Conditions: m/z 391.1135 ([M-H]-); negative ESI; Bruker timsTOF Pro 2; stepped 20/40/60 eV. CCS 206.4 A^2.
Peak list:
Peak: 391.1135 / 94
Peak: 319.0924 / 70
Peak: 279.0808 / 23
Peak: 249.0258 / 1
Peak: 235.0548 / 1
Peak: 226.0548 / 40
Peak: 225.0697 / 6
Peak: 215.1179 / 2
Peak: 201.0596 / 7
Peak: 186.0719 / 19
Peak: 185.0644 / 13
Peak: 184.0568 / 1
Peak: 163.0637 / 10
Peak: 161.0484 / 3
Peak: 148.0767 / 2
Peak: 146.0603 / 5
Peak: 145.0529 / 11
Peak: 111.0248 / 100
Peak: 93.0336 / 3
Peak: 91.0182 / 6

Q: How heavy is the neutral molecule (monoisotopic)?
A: 392.1206
Q: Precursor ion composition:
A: C19H20FN2O4S-
Q: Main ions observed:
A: 319.0924 C16H16FN2O2S-, 279.0808 C13H15N2O3S-, 226.0548 C10H12NO3S-, 145.0529 C9H7NO-, 111.0248 C6H4FO-
Q: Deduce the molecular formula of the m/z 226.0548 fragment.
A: C10H12NO3S-
Q: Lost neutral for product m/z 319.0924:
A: C3H4O2
Q: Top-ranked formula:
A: C19H21FN2O4S
Q: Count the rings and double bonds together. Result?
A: 10
Q: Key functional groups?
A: amide, sulfonamide, benzene ring, aryl fluoride
Q: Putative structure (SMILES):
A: CC(Oc1cccc(F)c1)C(=O)Nc1ccc(S(=O)(=O)NCC2CC2)cc1
